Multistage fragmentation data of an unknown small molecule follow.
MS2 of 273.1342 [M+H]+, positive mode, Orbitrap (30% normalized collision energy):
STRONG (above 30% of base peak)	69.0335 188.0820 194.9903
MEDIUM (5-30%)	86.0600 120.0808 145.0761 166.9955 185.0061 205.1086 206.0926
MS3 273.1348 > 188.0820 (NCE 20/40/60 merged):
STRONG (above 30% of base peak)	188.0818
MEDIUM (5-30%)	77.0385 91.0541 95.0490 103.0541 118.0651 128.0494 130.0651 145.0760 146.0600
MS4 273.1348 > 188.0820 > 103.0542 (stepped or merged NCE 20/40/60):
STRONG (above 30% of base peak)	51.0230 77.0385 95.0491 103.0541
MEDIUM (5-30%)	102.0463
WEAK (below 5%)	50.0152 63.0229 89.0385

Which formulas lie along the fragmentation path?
C14H17N4O2+ -(C4H7NO)-> C10H10N3O+ -(C2H3N3O)-> C8H7+
{"formula": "C14H16N4O2", "smiles": "O=C(NC(Cc1ccccc1)c1n[nH]c(=O)[nH]1)C1CC1"}
